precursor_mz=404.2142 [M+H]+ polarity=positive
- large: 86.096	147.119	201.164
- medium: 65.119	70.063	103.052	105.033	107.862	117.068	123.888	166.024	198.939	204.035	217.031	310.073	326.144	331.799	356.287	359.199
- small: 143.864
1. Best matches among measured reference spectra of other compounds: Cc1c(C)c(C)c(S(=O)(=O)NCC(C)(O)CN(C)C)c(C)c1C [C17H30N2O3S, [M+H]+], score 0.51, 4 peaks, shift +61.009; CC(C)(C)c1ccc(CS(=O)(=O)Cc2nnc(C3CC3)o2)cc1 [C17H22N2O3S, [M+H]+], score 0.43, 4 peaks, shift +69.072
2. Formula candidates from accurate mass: C22H27F2N3O2 (-0.5 ppm), C17H28ClF2N7 (+1.6 ppm), C14H34FN5O3S2 (-4.4 ppm), C18H23F2N9 (+6.1 ppm), C20H29N5O2S (+6.8 ppm); 75 CHNOPSFCl formulas within 10 ppm
3. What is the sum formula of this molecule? C22H27F2N3O2
4. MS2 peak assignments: 326.144 C19H18F2N3+; 103.052 C3H7N2O2+; 86.096 C5H12N+; 70.063 C4H8N+
5. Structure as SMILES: CC(C)(C)C(NC(=O)NC(Cc1ccccc1F)Cc1ccccc1F)C(N)=O
6. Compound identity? (2S)-2-({[1,3-bis(2-fluorophenyl)propan-2-yl]carbamoyl}amino)-3,3-dimethylbutanamide
7. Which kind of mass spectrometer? Bruker timsTOF Pro 2
8. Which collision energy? stepped 20/40/60 eV
9. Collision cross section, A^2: 270.6
